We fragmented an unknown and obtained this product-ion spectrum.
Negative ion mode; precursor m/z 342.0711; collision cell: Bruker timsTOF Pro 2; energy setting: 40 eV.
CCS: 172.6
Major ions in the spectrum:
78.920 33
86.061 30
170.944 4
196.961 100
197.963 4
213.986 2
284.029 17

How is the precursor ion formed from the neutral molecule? [M-H]-. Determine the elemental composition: C15H22BrNO3. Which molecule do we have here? N-{1-[4-bromo-2-(3-hydroxypropoxy)phenyl]ethyl}-2-methylpropanamide. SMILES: CC(C)C(=O)NC(C)c1ccc(Br)cc1OCCCO.
